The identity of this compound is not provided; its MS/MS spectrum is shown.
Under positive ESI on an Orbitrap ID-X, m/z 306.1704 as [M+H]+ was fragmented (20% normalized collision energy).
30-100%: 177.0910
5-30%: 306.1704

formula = C17H23NO4
groups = amide, benzene ring
smiles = C1CC(NC(=O)C(C)(C)c2ccc3c(c2)OCCO3)CCO1
